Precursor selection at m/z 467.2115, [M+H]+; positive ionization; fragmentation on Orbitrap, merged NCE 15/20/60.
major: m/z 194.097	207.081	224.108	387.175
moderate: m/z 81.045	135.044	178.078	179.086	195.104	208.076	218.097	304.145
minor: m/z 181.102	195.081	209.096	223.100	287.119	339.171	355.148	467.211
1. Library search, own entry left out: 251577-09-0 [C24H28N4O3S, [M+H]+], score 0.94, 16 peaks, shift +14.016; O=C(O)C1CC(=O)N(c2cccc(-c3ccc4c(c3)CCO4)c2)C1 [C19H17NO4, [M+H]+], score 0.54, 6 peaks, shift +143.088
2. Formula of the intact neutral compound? C25H30N4O3S
3. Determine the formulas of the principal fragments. 387.175 C21H27N2O3S+; 224.108 C15H14NO+; 207.081 C15H11O+; 194.097 C14H12N+; 81.045 C4H5N2+
4. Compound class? Carboxylic acids and derivatives / Amino acids, peptides, and analogues
5. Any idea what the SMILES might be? COC(=O)C(CCSC)NC(=O)c1ccc(CNCc2cnc[nH]2)cc1-c1ccccc1C
